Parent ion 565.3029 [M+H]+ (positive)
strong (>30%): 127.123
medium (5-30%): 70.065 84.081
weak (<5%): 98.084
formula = C32H36N8O2
fragments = 127.123 C7H15N2+, 84.081 C5H10N+, 70.065 C4H8N+
smiles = Cc1cccc(Cn2nc(C3CC3)c3c(NC(=O)c4cnc5cc(OCCN6CCN(C)CC6)ccn45)cccc32)n1
instrument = Orbitrap ID-X
collision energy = merged NCE 20/30/60
